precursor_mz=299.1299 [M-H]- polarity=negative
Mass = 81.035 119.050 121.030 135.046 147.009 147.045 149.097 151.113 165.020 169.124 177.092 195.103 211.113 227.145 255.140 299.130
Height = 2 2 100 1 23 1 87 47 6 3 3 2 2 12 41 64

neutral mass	300.1362
formula	C18H20O4
fragments	255.140 C17H19O2-, 151.113 C10H15O-, 149.097 C10H13O-, 147.009 C8H3O3-, 121.030 C7H5O2-
rdbe	9
smiles	O=C(O)c1ccccc1C(=O)OC1CC2CC1C1CCCC21
instrument	Orbitrap ID-X
collision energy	NCE 30%
